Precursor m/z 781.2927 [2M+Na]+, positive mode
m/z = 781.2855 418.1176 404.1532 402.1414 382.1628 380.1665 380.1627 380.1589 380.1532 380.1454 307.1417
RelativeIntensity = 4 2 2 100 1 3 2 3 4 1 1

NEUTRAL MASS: 379.1508
FORMULA: C19H20F3N3O2
SMILES: O=C(c1ccc(-n2ccc(C(F)(F)F)n2)cc1)N1CC2CCC(O)CC2C1
NAME: 2-{4-[3-(trifluoromethyl)-1H-pyrazol-1-yl]benzoyl}-octahydro-1H-isoindol-5-ol
INSTRUMENT: Bruker timsTOF Pro 2
COLLISION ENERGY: 20 eV
CCS: 283.0
